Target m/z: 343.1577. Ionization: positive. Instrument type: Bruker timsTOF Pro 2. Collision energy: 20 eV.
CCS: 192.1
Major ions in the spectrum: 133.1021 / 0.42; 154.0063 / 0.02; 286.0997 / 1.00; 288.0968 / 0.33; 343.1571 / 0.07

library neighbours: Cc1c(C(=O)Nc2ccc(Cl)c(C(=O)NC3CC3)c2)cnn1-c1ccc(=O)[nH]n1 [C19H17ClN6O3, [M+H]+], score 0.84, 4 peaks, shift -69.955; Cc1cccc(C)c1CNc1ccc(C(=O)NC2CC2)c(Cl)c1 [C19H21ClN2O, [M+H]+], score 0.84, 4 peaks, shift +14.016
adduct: [M+H]+
neutral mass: 342.1499
formula: C20H23ClN2O
smiles: Cc1cc(C)c(CNc2ccc(C(=O)NC3CC3)c(Cl)c2)c(C)c1
